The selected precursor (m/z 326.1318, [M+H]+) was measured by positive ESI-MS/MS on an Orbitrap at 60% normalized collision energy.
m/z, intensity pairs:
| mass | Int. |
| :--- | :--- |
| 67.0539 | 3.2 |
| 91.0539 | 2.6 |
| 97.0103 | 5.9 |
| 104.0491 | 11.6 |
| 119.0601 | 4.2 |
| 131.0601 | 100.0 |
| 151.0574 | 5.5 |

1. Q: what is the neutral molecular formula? C18H19N3OS
2. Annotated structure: O=C(NCc1cnn2ccccc12)C1(c2cccs2)CCCC1
